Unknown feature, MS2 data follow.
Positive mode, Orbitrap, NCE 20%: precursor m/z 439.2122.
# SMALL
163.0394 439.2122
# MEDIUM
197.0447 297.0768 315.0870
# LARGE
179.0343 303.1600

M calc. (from [M+H]+): 439.2122 - 1.0073 = 438.2049 Da
Within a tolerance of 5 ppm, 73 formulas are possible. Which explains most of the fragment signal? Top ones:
C19H30N6O4S 0.0 ppm, 96%
C26H30O6 +1.6 ppm, 100%
C24H32F2O3S +2.1 ppm, 100%
Equal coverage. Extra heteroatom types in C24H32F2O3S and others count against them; C26H30O6 stands (+1.6 ppm, RDBE 12).
Fragment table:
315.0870 C17H15O6+, loss of C9H16
303.1600 C18H23O4+, loss of C8H8O2
297.0768 C17H13O5+, loss of C9H18O
179.0343 C9H7O4+, loss of C17H24O2
Best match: Kurarinone (C26H30O6), SMILES C=C(C)C(CC=C(C)C)Cc1c(O)cc(OC)c2c1OC(c1ccc(O)cc1O)CC2=O
Chemical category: Flavonoids / Flavans
